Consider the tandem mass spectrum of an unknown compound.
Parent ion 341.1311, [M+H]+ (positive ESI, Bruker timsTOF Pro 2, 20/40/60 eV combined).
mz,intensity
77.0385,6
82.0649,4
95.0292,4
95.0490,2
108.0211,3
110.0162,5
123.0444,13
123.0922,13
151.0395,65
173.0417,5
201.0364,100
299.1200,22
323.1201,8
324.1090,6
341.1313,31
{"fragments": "299.1200 C14H17F2N2O3+, 201.0364 C9H7F2O3+, 151.0395 C8H7O3+", "diagnostic_ions": "77.0385 = phenyl", "formula": "C16H18F2N2O4", "groups": "amide; lactam; methoxy; benzene ring; pyrrolidine", "smiles": "COc1cc(C(=O)N2C3CCC2CC(=O)NC3)ccc1OC(F)F", "name": "9-[4-(difluoromethoxy)-3-methoxybenzoyl]-3,9-diazabicyclo[4.2.1]nonan-4-one"}
